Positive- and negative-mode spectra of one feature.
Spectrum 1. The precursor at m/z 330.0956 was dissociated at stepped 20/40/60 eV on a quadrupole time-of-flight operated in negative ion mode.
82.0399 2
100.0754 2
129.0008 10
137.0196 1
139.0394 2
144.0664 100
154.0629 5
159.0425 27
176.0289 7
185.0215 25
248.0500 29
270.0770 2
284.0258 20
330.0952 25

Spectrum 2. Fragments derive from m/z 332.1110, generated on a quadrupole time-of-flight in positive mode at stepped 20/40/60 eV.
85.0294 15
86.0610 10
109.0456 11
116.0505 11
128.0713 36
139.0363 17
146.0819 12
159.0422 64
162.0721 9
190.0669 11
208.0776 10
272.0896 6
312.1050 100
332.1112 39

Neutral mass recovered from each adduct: 331.1029 from 330.0956 as [M-H]-; 331.1037 from 332.1110 as [M+H]+.
Which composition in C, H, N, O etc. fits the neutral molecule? C15H16F3NO4. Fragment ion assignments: from the [M+H]+ precursor, 312.1050 C15H16F2NO4+; 159.0422 C8H6F3+; 146.0819 C6H12NO3+; 128.0713 C6H10NO2+; 85.0294 C4H5O2+. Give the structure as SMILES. O=C(O)CC1CN(C(=O)Cc2ccccc2C(F)(F)F)CCO1.
